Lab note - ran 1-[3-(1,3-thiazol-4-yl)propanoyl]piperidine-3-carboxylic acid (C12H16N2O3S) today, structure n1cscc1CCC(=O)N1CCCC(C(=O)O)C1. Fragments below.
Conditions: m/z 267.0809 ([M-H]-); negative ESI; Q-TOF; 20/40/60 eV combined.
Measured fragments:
#mass|norm. int.|ion
128.0715|100.0|C6H10NO2-
267.0820|85.3|C12H15N2O3S-
223.0917|50.4|C11H15N2OS-
196.0805|25.4|C10H14NOS-
112.0224|15.6|C5H6NS-
96.9997|10.2|C4H3NS-
127.0098|7.2|
128.0170|4.6|
CCS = 160.2
